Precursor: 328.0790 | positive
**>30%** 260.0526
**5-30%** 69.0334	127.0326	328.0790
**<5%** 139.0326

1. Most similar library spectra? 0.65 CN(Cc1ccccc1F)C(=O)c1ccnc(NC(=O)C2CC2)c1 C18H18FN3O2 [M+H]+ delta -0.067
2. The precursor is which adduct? [M+H]+
3. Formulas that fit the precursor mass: C11H11F2N7OS (+1.0 ppm), C13H17N3O3S2 (+1.8 ppm), C10H16ClF2N5OS (-4.6 ppm); 39 CHNOPSFCl formulas within 5 ppm
4. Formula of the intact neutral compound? C13H17N3O3S2
5. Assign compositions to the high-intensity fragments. 260.0526 C9H14N3O2S2+, 127.0326 C5H7N2S+, 69.0334 C4H5O+
6. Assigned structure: O=C(Nc1nc2c(s1)CN(S(=O)(=O)C1CC1)CC2)C1CC1
7. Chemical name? N-[5-(cyclopropanesulfonyl)-4H,5H,6H,7H-[1,3]thiazolo[5,4-c]pyridin-2-yl]cyclopropanecarboxamide
8. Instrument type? Orbitrap ID-X
9. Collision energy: 30% (normalized)
